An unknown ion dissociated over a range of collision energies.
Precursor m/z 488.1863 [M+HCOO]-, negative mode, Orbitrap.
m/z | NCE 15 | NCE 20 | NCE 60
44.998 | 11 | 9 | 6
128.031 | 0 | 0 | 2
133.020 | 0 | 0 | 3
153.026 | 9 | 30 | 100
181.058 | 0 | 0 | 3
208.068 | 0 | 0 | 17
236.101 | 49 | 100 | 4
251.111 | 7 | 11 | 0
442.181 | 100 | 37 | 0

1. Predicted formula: C21H23F2N7O2
2. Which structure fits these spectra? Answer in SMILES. CCOc1ccccc1NC(=O)N1CCN(Cc2nnnn2-c2ccc(F)c(F)c2)CC1
